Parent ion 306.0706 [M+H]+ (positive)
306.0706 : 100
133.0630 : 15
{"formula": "C14H12FN3O2S", "fragments": "133.0630 C7H7N3+", "smiles": "Cc1cc(F)ccc1S(=O)(=O)Nc1ccn2nccc2c1", "instrument": "Orbitrap ID-X", "collision_energy": "20% (normalized)"}
